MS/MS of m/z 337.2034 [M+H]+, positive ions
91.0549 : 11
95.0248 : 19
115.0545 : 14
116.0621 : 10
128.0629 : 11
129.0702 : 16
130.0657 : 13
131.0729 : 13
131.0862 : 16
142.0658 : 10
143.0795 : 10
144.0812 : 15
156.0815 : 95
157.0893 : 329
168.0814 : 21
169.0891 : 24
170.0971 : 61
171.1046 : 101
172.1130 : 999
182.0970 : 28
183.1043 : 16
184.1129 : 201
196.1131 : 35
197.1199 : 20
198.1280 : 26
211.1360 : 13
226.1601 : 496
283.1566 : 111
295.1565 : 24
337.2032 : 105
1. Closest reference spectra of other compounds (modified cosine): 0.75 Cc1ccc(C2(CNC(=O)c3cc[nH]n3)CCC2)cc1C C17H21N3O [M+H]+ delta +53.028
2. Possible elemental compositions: C17H25FN4O2 (-0.1 ppm), C20H24N4O (+3.3 ppm), C10H22F2N10O (+4.5 ppm), C12H28N6O3S (+5.2 ppm), C17H30F2O2S (+7.9 ppm); 24 CHNOPSFCl formulas within 10 ppm
3. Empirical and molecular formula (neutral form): C20H24N4O
4. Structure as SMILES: Cc1ccc2c(CCNC(=O)c3ccnn3C3CCC3)cn(C)c2c1
5. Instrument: Bruker timsTOF Pro 2
6. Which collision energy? stepped 20/40/60 eV
7. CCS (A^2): 181.2
